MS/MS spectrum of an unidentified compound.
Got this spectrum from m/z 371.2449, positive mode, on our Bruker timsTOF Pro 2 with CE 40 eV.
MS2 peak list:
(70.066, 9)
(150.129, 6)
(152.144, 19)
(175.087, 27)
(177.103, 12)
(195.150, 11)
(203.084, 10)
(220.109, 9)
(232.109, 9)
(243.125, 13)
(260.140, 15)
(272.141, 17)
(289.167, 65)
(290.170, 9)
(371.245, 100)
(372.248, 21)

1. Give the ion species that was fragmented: [M+H]+
2. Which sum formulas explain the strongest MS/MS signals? 289.167 C15H21N4O2+; 272.141 C15H18N3O2+; 260.140 C14H18N3O2+; 175.087 C10H11N2O+; 152.144 C10H18N+
3. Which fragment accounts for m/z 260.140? C14H18N3O2+
4. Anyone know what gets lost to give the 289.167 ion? C6H10
5. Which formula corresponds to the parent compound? C21H30N4O2
6. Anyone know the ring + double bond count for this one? 9
7. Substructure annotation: amide; tertiary amine; pyridine; pyrrolidine
8. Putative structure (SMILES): O=C(NC1CCN(CC2CCCC2)C1)c1cccc(C(=O)N2CCCC2)n1
